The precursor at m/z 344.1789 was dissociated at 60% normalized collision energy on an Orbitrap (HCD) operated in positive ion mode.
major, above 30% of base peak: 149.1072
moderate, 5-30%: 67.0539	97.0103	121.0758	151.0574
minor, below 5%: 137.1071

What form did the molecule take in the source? [M+H]+. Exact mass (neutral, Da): 343.1718. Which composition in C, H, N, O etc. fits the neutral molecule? C19H25N3OS. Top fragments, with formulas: 151.0574 C9H11S+, 149.1072 C9H13N2+, 121.0758 C7H9N2+, 97.0103 C5H5S+, 67.0539 C5H7+. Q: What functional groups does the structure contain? amide; thiophene; pyrazole. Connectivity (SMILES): Cn1nc(CNC(=O)C2(c3cccs3)CCCC2)c2c1CCCC2.
